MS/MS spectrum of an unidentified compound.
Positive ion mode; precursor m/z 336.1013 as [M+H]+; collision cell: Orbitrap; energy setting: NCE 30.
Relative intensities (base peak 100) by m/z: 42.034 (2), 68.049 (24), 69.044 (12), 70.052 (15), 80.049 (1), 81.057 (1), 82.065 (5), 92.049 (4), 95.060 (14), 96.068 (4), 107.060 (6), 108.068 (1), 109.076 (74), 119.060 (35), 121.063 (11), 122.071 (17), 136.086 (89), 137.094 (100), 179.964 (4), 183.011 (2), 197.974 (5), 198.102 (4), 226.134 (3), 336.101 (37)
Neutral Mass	335.0940
Formula	C15H17N3O4S
Smiles	Cn1cc(NS(=O)(=O)c2ccc(CC(=O)O)cc2)c(C2CC2)n1
